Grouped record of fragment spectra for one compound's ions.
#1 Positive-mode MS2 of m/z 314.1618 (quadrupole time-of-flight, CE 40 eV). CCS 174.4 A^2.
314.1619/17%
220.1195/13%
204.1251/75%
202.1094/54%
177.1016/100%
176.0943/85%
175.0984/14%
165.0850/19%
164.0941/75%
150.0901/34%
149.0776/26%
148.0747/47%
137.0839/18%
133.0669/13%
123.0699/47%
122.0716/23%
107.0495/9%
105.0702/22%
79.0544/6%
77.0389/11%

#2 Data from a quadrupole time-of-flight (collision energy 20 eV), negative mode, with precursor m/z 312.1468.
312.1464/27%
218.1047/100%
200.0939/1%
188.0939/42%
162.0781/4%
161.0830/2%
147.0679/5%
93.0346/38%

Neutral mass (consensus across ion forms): 313.1545 from 314.1618 as [M+H]+, 313.1541 from 312.1468 as [M-H]-
{"formula": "C16H19N5O2", "fragments": "from the [M+H]+ precursor, 204.1251 C10H14N5+, 202.1094 C10H12N5+, 176.0943 C8H10N5+, 164.0941 C7H10N5+, 148.0747 C9H10NO+", "smiles": "c1ccccc1OCC(O)CNc1cc(CC)nc2ncnn12", "name": "1-({5-ethyl-[1,2,4]triazolo[1,5-a]pyrimidin-7-yl}amino)-3-phenoxypropan-2-ol"}
